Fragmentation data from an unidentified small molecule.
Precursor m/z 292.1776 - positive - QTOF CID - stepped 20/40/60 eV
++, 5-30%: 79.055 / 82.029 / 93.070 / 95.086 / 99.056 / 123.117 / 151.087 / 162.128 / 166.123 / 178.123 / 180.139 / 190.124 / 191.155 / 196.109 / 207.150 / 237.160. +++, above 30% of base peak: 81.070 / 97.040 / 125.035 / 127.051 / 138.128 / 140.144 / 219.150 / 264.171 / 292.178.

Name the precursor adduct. [M+H]+. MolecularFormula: C14H21N5O2. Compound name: 2-[4-(2-cyclopentylpyrrolidine-1-carbonyl)-1H-1,2,3-triazol-1-yl]acetamide. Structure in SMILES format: NC(=O)Cn1cc(C(=O)N2CCCC2C2CCCC2)nn1.
